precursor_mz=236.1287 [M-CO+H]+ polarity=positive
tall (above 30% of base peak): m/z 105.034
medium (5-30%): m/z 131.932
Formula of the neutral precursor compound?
C14H17NO4
functional_groups:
carboxylic acid, amide, benzene ring, pyrrolidine
Which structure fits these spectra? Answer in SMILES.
Cc1ccccc1OCC(=O)N1CCCC1C(=O)O
MS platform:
Bruker timsTOF Pro 2
Energy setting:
20 eV
CCS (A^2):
154.6
